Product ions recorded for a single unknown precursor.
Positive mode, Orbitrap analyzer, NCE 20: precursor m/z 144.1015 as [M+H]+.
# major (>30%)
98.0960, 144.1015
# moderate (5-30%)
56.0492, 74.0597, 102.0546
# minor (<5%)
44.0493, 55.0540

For [M+H]+ the neutral molecule weighs 144.1015 - 1.0073 = 143.0942.
Single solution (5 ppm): C7H13NO2, -2.8 ppm, RDBE 2.
Consistent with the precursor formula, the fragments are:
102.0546 C4H8NO2+, loss of C3H6
98.0960 C6H12N+, loss of formic acid (or H2O + CO) (CH2O2)
74.0597 C3H8NO+, loss of C4H6O
56.0492 C3H6N+, loss of C4H8O2
55.0540 C4H7+, loss of C3H7NO2
Proposed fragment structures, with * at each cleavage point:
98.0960 *C(C)N1CC(C)C1
56.0492 *C1CN(*)C1
55.0540 *CC(C)C*
All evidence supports C7H13NO2 with the connectivity CC1CN(C(C)C(=O)O)C1.
Chiral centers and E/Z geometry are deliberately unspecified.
